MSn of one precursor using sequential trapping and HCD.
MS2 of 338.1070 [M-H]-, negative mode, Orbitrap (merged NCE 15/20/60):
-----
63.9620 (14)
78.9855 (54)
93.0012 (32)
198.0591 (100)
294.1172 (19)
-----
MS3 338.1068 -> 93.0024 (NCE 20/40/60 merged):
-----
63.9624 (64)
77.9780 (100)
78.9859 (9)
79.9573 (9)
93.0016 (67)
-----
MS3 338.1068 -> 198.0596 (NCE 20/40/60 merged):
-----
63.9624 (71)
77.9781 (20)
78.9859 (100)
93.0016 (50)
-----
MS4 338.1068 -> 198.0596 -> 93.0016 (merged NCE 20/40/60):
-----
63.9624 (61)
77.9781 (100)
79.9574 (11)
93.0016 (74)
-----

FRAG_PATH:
C16H20NO5S- -(C14H15NO3)-> C2H5O2S-
C16H20NO5S- -(C7H8O3)-> C9H12NO2S- -(C7H7N)-> C2H5O2S-
1. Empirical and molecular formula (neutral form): C16H21NO5S
2. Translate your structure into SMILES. CS(=O)(=O)CCc1ccc(NC(=O)C2(C(=O)O)CCCC2)cc1
